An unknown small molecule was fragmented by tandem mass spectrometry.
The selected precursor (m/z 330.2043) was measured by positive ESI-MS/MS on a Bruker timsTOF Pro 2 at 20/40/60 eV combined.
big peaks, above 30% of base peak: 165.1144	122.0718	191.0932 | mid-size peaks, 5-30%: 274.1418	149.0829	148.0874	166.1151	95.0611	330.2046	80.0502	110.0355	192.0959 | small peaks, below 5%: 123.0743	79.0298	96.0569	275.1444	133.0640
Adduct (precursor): [M+H]+. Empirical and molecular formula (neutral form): C16H23N7O. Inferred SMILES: CC(C)(C)n1cc(NC(=O)N2CCN(c3ncccn3)CC2)cn1.
